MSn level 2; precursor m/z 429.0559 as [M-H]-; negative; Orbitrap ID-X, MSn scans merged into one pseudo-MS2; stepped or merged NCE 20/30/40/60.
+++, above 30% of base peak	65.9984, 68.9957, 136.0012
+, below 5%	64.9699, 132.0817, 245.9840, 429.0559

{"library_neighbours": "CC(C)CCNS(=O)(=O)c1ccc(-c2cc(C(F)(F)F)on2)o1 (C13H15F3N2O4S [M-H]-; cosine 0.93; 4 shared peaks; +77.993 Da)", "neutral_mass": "430.0633", "formula": "C18H17F3N2O3S2", "precursor_ion": "C18H16F3N2O3S2-", "smiles": "Cc1sc(-c2cc(C(F)(F)F)on2)cc1S(=O)(=O)NCC(C)c1ccccc1"}
